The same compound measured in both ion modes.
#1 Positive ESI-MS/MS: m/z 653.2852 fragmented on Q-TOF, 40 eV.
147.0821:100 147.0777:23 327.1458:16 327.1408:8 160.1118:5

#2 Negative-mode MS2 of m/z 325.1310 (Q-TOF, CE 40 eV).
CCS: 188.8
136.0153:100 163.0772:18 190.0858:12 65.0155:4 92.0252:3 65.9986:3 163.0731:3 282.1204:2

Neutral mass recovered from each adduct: 326.1390 from 653.2852 as [2M+H]+; 326.1383 from 325.1310 as [M-H]-.
{"formula": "C17H18N4O3", "fragments": "from the [2M+H]+ precursor, 327.1458 C17H19N4O3+; 160.1118 C11H14N+; 147.0821 C10H11O+", "smiles": "CC(C)c1ccc(C(=O)NCCn2cc(C#N)c(=O)[nH]c2=O)cc1"}
